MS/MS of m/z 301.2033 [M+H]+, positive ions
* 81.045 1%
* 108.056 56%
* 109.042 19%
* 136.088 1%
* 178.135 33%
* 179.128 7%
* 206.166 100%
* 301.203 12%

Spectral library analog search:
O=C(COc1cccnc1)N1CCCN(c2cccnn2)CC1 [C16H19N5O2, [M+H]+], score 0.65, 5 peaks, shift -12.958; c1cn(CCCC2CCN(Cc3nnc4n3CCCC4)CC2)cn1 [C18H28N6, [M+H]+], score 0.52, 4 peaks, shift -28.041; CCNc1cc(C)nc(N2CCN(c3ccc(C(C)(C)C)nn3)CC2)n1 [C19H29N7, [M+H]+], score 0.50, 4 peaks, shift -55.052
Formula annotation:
C17H24N4O
Contained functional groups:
amide; pyridine; pyrazole
Enter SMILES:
CCC(CC)n1nc(C(=O)N(CC)c2ccncc2)cc1C
Identity:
N-ethyl-5-methyl-1-(pentan-3-yl)-N-(pyridin-4-yl)-1H-pyrazole-3-carboxamide
MS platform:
Bruker timsTOF Pro 2
Energy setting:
20/40/60 eV combined
CCS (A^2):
174.9
